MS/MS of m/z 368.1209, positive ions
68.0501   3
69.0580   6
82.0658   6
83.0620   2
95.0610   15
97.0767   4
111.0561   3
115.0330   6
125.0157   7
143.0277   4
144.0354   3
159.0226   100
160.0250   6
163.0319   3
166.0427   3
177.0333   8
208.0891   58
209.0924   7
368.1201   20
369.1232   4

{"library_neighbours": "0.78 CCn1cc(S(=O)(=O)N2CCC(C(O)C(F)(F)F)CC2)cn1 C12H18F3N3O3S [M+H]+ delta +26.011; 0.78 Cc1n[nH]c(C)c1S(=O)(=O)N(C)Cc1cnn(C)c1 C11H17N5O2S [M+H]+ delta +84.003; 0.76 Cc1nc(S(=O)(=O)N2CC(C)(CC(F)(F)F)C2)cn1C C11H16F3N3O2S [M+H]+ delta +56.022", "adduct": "[M+H]+", "neutral_mass": "367.1121", "candidate_formulas": "C12H17ClF3N7O (+0.3 ppm), C17H22ClN3O2S (+4.1 ppm), C16H22N3O3PS (+4.6 ppm), C9H17F4N5O6 (+5.8 ppm), C22H22ClNS (-6.9 ppm); 109 CHNOPSFCl formulas within 10 ppm", "formula": "C17H22ClN3O2S", "precursor_ion": "C17H23ClN3O2S+", "fragments": "208.0891 C12H15ClN+, 143.0277 C5H7N2OS+, 125.0157 C7H6Cl+, 115.0330 C4H7N2S+, 97.0767 C5H9N2+, 95.0610 C5H7N2+, 82.0658 C5H8N+, 69.0580 C4H7N+", "smiles": "Cn1cc(S(=O)(=O)N2CCC(Cc3ccc(Cl)cc3)CC2)nc1C", "instrument": "Bruker timsTOF Pro 2", "collision_energy": "40 eV"}
